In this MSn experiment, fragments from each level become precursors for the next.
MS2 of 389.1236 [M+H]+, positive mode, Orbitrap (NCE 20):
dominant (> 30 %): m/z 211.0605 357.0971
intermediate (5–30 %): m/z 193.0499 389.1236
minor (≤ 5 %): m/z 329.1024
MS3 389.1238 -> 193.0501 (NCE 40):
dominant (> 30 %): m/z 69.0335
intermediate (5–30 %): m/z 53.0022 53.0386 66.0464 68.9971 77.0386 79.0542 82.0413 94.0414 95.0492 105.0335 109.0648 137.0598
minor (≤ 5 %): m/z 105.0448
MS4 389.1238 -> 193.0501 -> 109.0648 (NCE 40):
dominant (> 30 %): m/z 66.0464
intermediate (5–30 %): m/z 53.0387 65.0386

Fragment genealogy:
C20H21O8+ -(C10H12O4)-> C10H9O4+ -(C3O3)-> C7H9O+
FORMULA: C20H20O8
CLASS: Carbonyl compounds
SMILES: CC=Cc1occ(C(=O)c2c(OC)cc(OC)cc2C(=O)OC)c(=O)c1OC
NAME: 3-O-methylfunicone
